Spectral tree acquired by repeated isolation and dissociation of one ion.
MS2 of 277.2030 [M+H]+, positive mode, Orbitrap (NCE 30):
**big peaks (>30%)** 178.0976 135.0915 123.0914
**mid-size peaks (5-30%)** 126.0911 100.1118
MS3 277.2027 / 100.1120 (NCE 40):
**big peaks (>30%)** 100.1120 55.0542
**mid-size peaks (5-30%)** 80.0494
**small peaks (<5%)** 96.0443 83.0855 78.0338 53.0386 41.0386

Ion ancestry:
C15H25N4O+, minus C9H11N3O gives C6H14N+
formula: C15H24N4O
smiles: CN(C)c1ncccc1CNC(=O)N1CCCCCC1
